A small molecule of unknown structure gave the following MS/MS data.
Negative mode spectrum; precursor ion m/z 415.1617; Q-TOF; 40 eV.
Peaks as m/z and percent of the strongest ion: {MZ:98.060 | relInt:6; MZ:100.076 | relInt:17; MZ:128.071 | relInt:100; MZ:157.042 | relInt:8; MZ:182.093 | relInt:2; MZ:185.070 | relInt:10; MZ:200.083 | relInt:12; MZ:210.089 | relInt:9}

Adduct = [M+HCOO]-
Neutral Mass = 370.1641
Precursor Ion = C20H23N4O6-
Fragments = 210.089 C9H12N3O3-; 200.083 C11H10N3O-; 157.042 C9H5N2O-; 128.071 C6H10NO2-; 100.076 C5H10NO-; 98.060 C5H8NO-
Formula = C19H22N4O4
Rdbe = 11
Groups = amide; lactam; alcohol; benzene ring
Smiles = C=CCNC(=O)c1cccc(-c2noc(CN3CCCCC(O)C3=O)n2)c1
